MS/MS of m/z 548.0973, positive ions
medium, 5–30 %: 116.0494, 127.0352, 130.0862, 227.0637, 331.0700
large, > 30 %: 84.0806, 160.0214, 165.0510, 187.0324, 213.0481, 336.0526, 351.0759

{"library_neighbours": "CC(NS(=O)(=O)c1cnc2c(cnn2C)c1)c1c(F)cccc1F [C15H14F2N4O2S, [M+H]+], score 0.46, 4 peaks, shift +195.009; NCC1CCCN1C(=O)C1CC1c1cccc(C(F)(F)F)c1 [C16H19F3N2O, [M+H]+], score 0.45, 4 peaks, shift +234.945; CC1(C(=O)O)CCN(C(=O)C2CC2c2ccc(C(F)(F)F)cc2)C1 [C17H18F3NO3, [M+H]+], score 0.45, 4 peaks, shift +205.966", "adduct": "[M+H]+", "candidate_formulas": "C23H20F2N5O5PS (+1.7 ppm), C28H18FNO10 (-2.7 ppm), C19H23ClFN7O5S2 (+4.7 ppm); 331 CHNOPSFCl formulas within 5 ppm", "formula": "C23H20F2N5O5PS", "fragments": "213.0481 C12H9N2S+, 187.0324 C10H7N2S+, 160.0214 C9H6NS+", "smiles": "CC(c1nc(-c2ccc(C#N)cc2)cs1)C(Cn1cncn1)(OCOP(=O)(O)O)c1ccc(F)cc1F", "name": "Fosravuconazole", "instrument": "Orbitrap ID-X", "collision_energy": "NCE 60%"}
